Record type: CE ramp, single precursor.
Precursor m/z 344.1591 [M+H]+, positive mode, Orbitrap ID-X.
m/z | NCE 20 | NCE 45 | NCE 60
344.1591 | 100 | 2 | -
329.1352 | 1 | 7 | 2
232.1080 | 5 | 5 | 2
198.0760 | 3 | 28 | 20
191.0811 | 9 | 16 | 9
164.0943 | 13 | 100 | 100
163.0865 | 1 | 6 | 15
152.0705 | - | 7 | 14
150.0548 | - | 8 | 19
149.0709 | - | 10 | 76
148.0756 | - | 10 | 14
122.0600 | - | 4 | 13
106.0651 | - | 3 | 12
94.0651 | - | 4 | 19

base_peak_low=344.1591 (C18H22N3O4+); base_peak_high=164.0943 (C9H12N2O+)
{"fragments": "191.0811 C10H11N2O2+, 164.0943 C9H12N2O+, 163.0865 C9H11N2O+, 152.0705 C8H10NO2+, 150.0548 C8H8NO2+, 149.0709 C8H9N2O+, 148.0756 C9H10NO+, 122.0600 C7H8NO+", "formula": "C18H21N3O4", "smiles": "O1CCN(C)c2cc(NC(=O)c3coc(C4CCOCC4)n3)ccc21"}
